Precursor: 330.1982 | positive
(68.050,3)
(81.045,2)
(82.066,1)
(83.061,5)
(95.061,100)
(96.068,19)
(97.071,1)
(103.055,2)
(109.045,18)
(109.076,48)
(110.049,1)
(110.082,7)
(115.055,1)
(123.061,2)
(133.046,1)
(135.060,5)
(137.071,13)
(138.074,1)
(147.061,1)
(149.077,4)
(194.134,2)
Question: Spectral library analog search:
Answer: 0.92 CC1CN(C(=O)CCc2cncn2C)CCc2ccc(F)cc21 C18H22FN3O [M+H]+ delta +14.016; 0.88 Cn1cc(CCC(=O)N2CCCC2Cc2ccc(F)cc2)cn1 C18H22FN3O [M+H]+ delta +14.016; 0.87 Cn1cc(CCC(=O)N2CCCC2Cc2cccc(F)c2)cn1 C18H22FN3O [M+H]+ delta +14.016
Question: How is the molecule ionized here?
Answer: [M+H]+
Question: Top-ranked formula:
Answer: C19H24FN3O
Question: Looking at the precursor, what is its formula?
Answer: C19H25FN3O+
Question: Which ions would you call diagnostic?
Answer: 109.045 = fluorobenzyl
Question: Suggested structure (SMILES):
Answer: Cn1cncc1CCC(=O)N1CCCC(c2ccc(F)cc2)CC1
Question: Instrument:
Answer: Bruker timsTOF Pro 2
Question: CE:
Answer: 60 eV
Question: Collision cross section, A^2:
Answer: 174.2
